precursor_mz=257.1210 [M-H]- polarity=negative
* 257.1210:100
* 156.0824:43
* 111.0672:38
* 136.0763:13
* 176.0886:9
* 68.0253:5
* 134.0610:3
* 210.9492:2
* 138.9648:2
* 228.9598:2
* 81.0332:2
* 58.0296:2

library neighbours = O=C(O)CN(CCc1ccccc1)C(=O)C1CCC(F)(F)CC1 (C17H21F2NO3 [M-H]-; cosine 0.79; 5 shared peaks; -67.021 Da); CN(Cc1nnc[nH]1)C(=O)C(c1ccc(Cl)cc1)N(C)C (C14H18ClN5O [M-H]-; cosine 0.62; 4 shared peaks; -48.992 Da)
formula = C11H16F2N4O
fragments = 136.0763 C8H10NO-, 134.0610 C8H8NO-, 111.0672 C4H7N4-, 68.0253 C2H2N3-
smiles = FC1(F)CCC(C(=O)N(C)Cc2ncn[nH]2)CC1
instrument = Orbitrap ID-X
collision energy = merged NCE 20/30/60
